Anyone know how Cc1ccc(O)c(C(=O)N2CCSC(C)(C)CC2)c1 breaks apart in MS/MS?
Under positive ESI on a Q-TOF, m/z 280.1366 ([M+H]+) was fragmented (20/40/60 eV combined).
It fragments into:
strong (>30%): 135.045 [C8H7O2+] 146.100 [C7H16NS+]
medium (5-30%): 77.039 [C6H5+] 79.055 [C6H7+] 90.038 [C3H8NS+] 107.050 [C7H7O+] 280.137 [C15H22NO2S+]
weak (<5%): 224.074 [C11H14NO2S+]
